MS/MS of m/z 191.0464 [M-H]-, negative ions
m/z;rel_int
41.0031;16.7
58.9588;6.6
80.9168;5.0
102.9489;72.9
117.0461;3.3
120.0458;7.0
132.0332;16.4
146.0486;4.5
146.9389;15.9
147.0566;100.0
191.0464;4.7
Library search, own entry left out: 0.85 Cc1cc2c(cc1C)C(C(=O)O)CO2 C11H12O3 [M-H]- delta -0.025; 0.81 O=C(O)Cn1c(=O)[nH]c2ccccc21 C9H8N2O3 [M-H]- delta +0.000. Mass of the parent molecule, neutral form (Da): 192.0535. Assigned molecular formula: C9H8N2O3. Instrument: Orbitrap ID-X. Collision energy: 20% (normalized).
